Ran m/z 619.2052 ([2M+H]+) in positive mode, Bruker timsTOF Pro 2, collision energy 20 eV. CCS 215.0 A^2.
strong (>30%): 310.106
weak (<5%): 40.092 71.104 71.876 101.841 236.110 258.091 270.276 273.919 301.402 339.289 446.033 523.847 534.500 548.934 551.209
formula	C13H15F4NO3
smiles	CN(C)C(=O)c1cc(OC)ccc1OCC(F)(F)C(F)F
name	5-methoxy-N,N-dimethyl-2-(2,2,3,3-tetrafluoropropoxy)benzamide
